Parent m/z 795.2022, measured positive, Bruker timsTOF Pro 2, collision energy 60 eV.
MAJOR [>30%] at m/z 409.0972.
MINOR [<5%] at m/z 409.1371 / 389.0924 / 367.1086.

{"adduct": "[2M+Na]+", "formula": "C23H15FN2O3"}
